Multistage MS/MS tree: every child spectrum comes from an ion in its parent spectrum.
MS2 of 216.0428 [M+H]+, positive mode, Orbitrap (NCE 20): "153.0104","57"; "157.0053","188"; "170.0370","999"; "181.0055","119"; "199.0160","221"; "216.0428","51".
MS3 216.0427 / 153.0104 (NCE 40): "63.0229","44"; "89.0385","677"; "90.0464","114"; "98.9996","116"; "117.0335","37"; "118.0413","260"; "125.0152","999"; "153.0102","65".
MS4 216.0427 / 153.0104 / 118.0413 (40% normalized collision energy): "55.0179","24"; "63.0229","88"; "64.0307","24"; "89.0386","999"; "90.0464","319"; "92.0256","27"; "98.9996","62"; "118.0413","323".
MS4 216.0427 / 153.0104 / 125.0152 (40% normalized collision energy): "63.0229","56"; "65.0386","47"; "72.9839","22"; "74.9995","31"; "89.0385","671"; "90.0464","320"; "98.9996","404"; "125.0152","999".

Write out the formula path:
C9H11ClNO3+, minus CH5NO2 gives C8H6ClO+, minus Cl gives C8H6O+
C9H11ClNO3+, minus CH5NO2 gives C8H6ClO+, minus CO gives C7H6Cl+
So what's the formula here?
C9H10ClNO3
npclassifier:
Amino acids and Peptides; Small peptides; Aminoacids
Structure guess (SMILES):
NC(Cc1ccc(O)c(Cl)c1)C(=O)O
What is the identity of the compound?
3-Chloro-L-tyrosine
Literature-reported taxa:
Homo sapiens
